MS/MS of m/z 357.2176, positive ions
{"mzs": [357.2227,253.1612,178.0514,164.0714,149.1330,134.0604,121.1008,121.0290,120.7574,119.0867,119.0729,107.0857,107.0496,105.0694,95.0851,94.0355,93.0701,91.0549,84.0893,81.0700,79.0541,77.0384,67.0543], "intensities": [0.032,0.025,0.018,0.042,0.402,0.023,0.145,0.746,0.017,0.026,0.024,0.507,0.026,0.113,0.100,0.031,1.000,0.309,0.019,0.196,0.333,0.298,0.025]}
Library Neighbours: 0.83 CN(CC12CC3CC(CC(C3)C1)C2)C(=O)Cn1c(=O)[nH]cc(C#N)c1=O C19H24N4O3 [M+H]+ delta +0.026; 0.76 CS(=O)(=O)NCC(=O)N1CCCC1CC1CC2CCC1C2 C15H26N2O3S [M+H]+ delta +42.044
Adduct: [M+H]+
Neutral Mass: 356.2100
Candidate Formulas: C21H28N2O3 (+0.9 ppm), C14H33N2O6P (+7.6 ppm), C16H34F2N2S2 (-7.9 ppm); 41 CHNOPSFCl formulas within 10 ppm
Formula: C21H28N2O3
Fragments: 121.0290 C7H5O2+; 107.0857 C8H11+; 93.0701 C7H9+
Rdbe: 9
Smiles: N(C)(CC12CC3CC(CC(C3)C1)C2)C(=O)c1ccc(OCC(N)=O)cc1
Instrument: Bruker timsTOF Pro 2
Collision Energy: 60 eV
Ccs: 195.2
